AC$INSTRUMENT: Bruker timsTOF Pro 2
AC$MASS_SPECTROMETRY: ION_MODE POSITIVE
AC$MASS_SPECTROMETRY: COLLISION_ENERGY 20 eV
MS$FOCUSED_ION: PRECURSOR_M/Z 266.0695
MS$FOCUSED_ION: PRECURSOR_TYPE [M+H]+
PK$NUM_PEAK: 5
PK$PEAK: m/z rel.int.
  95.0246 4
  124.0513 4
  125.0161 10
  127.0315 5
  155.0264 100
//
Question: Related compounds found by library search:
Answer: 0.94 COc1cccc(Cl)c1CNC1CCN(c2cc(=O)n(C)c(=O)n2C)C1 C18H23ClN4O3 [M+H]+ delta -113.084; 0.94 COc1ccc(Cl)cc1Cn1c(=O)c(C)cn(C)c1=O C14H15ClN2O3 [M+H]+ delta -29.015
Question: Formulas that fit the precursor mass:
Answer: C12H12ClN3O2 (+1.6 ppm), C11H12N3O3P (+2.2 ppm), C7H13Cl2N7 (+4.8 ppm), C10H8F5N3 (-6.1 ppm), C7H12FN5O3S (-8.5 ppm); 27 CHNOPSFCl formulas within 10 ppm
Question: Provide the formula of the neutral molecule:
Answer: C12H12ClN3O2
Question: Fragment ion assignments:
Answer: 155.0264 C8H8ClO+; 127.0315 C7H8Cl+; 125.0161 C7H6Cl+; 124.0513 C5H6N3O+; 95.0246 C4H3N2O+
Question: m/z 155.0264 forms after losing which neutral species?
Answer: C4H5N3O
Question: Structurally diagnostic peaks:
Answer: 125.0161 = chlorobenzyl
Question: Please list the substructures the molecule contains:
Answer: amide, methoxy, benzene ring, pyrazole, aryl chloride
Question: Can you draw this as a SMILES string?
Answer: COc1cccc(Cl)c1CNC(=O)c1cc[nH]n1
